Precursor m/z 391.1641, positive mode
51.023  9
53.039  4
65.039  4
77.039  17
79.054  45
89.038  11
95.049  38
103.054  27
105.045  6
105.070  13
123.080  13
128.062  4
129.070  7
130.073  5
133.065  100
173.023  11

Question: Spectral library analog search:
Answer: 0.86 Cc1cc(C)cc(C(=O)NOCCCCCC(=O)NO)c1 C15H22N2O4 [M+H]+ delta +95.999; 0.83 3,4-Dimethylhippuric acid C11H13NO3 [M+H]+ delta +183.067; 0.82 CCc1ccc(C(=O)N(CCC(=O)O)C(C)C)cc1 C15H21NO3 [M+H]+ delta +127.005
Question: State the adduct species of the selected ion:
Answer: [M+H]+
Question: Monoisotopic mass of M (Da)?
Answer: 390.1580
Question: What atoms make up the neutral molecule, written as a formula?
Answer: C23H22N2O4
Question: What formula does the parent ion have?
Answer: C23H23N2O4+
Question: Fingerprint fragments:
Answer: 77.039 = phenyl
Question: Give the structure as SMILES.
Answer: c1cccc2c(=O)occ(C(=O)N3CCN(C(=O)c4ccc(CC)cc4)CC3)c12
Question: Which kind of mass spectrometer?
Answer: Orbitrap ID-X, MSn scans merged into one pseudo-MS2
Question: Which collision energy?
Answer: NCE 20/30/40/60 merged
